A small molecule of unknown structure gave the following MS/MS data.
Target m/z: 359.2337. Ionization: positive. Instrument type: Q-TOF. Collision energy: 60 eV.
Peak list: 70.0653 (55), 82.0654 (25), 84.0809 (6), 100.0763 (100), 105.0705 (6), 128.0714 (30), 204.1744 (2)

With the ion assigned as [M+H]+, the free molecule has mass 359.2337 - 1.0073 = 358.2264.
29 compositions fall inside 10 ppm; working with C21H30N2O3 (+2.2 ppm; RDBE 8).
Interpreting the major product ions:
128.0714 C6H10NO2+, loss of C15H21NO
105.0705 C8H9+, loss of C13H22N2O3
100.0763 C5H10NO+, loss of C16H21NO2
82.0654 C5H8N+, loss of C16H23NO3
70.0653 C4H8N+, loss of C17H23NO3; pyrrolinium (proline/pyrrolidine immonium)
Annotated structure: 1-(2-{4-[2-(4-methylphenyl)ethyl]piperidin-1-yl}-2-oxoethyl)pyrrolidine-2-carboxylic acid (C21H30N2O3), Cc1ccc(CCC2CCN(C(=O)CN3CCCC3C(=O)O)CC2)cc1
